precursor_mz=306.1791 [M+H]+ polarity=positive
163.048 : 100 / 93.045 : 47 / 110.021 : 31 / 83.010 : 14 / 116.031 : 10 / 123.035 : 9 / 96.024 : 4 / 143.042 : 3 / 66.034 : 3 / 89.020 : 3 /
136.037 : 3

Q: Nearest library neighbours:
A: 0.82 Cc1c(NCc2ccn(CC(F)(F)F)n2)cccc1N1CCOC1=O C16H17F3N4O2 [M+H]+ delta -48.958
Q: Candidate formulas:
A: C14H22F3N3O (+1.1 ppm), C16H26ClF2N (-1.2 ppm), C9H20FN9O2 (-1.9 ppm); 15 CHNOPSFCl formulas within 10 ppm
Q: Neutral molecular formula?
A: C14H22F3N3O
Q: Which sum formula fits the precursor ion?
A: C14H23F3N3O+
Q: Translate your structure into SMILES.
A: CC1(C)CC(NCc2cnn(CC(F)(F)F)c2)C(C)(C)O1
Q: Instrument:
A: Bruker timsTOF Pro 2
Q: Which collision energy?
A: 60 eV
Q: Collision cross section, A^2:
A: 170.1
